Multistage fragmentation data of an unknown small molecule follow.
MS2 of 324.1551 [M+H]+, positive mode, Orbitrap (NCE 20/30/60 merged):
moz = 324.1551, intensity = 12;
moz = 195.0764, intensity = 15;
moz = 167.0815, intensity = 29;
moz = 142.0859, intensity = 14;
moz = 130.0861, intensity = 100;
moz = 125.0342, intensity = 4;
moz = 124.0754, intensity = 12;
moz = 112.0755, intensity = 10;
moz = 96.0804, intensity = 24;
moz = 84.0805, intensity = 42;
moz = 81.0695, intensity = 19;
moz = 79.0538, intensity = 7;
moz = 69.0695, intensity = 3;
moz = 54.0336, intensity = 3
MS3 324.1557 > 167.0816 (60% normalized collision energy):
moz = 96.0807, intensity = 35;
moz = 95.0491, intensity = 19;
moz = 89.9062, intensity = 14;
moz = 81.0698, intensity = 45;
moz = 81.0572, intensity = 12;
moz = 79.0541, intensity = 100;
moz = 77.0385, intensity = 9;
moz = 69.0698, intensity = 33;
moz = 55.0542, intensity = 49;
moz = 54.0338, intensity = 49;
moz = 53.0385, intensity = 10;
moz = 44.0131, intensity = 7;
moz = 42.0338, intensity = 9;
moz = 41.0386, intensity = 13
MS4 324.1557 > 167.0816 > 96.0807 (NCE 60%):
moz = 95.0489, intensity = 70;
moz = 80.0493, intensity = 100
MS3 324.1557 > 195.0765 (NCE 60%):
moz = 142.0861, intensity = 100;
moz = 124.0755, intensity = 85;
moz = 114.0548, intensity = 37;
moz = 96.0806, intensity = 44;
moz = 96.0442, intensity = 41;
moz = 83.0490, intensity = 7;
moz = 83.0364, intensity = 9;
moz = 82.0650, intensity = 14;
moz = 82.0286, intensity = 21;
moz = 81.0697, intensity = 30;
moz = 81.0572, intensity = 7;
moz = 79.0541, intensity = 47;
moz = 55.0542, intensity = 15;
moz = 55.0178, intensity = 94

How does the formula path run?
C15H22N3O5+ -(C7H11NO3)-> C8H11N2O2+ -(C2HNO2)-> C6H10N+
C15H22N3O5+ -(C6H11NO2)-> C9H11N2O3+
Question: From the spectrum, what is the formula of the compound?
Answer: C15H21N3O5
Question: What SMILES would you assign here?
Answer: CC1(C(=O)O)CCN(C(=O)C2CCC3(CC2)NC(=O)NC3=O)C1
